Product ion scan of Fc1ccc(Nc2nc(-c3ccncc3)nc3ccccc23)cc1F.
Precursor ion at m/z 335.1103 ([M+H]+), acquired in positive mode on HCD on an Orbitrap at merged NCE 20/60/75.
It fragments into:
51.023;57, 65.038;76, 78.034;201 <C5H4N+>, 79.041;263, 92.049;106 <C6H6N+>, 102.034;49, 105.045;711, 120.044;101, 130.040;144, 206.071;869 <C13H8N3+>, 217.058;58, 335.110;1000 <C19H13F2N4+>
